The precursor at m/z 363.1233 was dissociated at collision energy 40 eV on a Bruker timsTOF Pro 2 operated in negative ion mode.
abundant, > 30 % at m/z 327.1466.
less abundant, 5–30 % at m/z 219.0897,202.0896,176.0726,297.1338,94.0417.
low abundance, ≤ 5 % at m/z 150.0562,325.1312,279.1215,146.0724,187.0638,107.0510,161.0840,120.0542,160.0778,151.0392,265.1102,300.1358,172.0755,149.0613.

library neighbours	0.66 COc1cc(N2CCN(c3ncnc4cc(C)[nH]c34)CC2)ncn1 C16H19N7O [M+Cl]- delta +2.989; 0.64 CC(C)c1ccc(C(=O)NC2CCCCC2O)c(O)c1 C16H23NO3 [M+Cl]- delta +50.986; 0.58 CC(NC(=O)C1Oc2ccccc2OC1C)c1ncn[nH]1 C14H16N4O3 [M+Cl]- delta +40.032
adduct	[M+Cl]-
formula	C17H20N4O3
precursor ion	C17H20ClN4O3-
smiles	O=C(NC1CCOCC1Nc1ccncn1)c1cccc(CO)c1
